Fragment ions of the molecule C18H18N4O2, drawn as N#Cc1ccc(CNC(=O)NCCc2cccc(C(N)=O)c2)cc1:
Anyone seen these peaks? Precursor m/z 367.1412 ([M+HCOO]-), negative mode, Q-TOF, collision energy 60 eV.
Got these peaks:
(157.044,133)
(134.061,249) (C8H8NO-)
(119.050,62) (C8H7O-)
(102.035,1000) (C7H4N-)
Collision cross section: 187.5
